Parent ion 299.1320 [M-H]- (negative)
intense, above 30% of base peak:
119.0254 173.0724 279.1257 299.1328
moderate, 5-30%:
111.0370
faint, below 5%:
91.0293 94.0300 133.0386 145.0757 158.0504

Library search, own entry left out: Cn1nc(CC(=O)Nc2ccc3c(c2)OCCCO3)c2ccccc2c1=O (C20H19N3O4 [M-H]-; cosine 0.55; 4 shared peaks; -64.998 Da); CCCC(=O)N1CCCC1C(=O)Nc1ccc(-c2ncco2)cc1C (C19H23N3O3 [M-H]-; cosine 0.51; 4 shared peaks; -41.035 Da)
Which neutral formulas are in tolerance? C8H19ClF2N8 (+1.2 ppm), C16H17FN4O (+2.1 ppm), C8H21FN6O3S (+4.3 ppm), C13H23F3O2S (+7.3 ppm), C11H24O9 (-9.2 ppm); 32 CHNOPSFCl formulas within 10 ppm
Molecular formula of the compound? C16H17FN4O
Interpreted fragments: 279.1257 C16H15N4O-; 173.0724 C10H9N2O-; 119.0254 C6H3N2O-
Which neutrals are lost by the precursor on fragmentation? FH (hydrogen fluoride) to 279.1257
Present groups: amide, pyridine, pyrrolidine, aryl fluoride
Structure, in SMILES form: C1(C)CN(c2ccccn2)CC1C(=O)Nc1ccncc1F
Give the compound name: (3S,4S)-N-(3-fluoropyridin-4-yl)-4-methyl-1-(pyridin-2-yl)pyrrolidine-3-carboxamide
Instrument: Bruker timsTOF Pro 2
Collision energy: stepped 20/40/60 eV
Collision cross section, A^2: 174.0
